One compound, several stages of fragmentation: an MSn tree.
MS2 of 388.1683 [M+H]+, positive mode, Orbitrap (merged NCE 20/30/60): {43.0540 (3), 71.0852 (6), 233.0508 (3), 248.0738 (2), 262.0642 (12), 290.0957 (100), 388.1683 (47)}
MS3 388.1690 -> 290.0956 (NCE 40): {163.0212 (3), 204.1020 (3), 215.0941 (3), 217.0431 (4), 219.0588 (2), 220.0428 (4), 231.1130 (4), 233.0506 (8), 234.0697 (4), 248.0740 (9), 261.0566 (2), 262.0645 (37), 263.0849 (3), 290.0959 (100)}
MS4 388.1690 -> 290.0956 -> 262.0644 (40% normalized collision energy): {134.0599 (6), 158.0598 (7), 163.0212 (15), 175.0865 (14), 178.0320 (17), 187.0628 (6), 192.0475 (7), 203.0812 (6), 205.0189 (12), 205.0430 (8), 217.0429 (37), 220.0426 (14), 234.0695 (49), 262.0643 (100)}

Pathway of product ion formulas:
C20H26N3O3S+ -(C6H10O)-> C14H16N3O2S+ -(C2H4)-> C12H12N3O2S+
FORMULA	C20H25N3O3S
SMILES	CCC(CC)C(=O)Nc1nc(-c2ccc3c(c2)N(CC)C(=O)CO3)c(C)s1
